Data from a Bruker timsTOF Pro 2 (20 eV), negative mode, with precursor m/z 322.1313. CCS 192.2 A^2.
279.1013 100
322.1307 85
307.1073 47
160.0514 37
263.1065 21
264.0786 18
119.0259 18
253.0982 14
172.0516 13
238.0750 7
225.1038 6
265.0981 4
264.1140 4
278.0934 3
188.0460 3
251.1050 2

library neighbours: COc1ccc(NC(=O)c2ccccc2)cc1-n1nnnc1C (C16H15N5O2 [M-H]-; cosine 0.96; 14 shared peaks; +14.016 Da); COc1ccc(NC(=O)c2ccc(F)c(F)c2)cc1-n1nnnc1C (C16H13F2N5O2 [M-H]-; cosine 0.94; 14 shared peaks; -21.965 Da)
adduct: [M-H]-
formula: C17H17N5O2
fragments: 307.1073 C16H13N5O2-, 172.0516 C9H6N3O-, 160.0514 C8H6N3O-
smiles: COc1ccc(NC(=O)c2cccc(C)c2)cc1-n1nnnc1C
